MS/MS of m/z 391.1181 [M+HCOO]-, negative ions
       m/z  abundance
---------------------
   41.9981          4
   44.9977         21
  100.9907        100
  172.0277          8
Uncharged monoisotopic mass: 346.1197
State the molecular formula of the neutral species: C17H19ClN4O2
Major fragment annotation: 172.0277 C6H7ClN3O-; 100.9907 C3H2ClN2-; 41.9981 CNO-
Rings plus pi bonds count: 10
Identify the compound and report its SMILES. CC(=O)N1CCC(NC(=O)CCn2cc(Cl)cn2)c2ccccc21
MS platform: Orbitrap ID-X
Collision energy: NCE 60
